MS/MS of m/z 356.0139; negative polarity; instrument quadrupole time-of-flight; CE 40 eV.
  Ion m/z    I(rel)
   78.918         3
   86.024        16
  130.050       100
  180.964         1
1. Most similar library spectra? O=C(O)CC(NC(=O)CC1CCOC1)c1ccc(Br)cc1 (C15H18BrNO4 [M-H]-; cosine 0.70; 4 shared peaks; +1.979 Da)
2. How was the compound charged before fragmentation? [M-H]-
3. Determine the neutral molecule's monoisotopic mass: 357.0212
4. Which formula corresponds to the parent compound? C14H16BrNO5
5. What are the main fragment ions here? 130.050 C5H8NO3-, 86.024 C3H4NO2-
6. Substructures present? carboxylic acid, amide, benzene ring, aryl bromide
7. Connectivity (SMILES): O=C(O)CC(NC(=O)C1COCCO1)c1cccc(Br)c1
